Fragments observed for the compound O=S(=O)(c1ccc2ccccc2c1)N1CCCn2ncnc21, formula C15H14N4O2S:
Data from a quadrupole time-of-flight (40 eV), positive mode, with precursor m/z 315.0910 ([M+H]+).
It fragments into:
peaks <- data.frame(productMz = c(315.091, 223.099, 127.055, 124.075, 123.067, 109.051, 97.064, 96.056, 84.056, 82.040),
  rel = c(4, 2, 7, 66, 100, 11, 11, 6, 3, 4),
  ion = c("C15H15N4O2S+", NA, "C10H7+", NA, "C5H7N4+", "C4H5N4+", NA, "C4H6N3+", "C3H6N3+", "C3H4N3+"))
CCS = 168.3
